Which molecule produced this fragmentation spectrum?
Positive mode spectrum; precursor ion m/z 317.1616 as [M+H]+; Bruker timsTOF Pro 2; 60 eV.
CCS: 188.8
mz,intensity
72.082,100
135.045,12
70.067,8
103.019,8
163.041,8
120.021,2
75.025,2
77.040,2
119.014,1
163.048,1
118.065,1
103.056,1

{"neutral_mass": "316.1535", "precursor_ion": "C16H21N4O3+", "fragments": "163.041 C9H7O3+; 135.045 C8H7O2+; 103.019 C7H3O+; 72.082 C4H10N+; 70.067 C4H8N+", "formula": "C16H20N4O3", "rdbe": "9", "groups": "ester, amide, methoxy, tertiary amine, benzene ring, pyrazole", "smiles": "c1(C(=O)OC)ccc(C(=O)Nc2cnn(CCN(C)C)c2)cc1"}
